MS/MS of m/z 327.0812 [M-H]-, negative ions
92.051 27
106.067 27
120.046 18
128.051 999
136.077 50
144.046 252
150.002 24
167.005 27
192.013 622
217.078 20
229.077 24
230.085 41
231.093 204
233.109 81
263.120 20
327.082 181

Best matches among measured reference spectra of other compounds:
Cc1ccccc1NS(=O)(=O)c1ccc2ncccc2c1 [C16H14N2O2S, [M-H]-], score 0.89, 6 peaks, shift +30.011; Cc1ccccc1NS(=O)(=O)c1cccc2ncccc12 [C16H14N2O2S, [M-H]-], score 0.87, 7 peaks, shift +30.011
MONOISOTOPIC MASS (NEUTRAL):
328.0882
From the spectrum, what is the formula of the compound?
C17H16N2O3S
Which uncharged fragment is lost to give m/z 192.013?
C8H9NO
List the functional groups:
methoxy, aniline nitrogen, sulfonamide, benzene ring, pyridine
Name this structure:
N-[2-(methoxymethyl)phenyl]quinoline-6-sulfonamide
Q: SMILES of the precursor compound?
COCc1ccccc1NS(=O)(=O)c1ccc2ncccc2c1
Instrument:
Bruker timsTOF Pro 2
Which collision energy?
40 eV
Collision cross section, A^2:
175.4
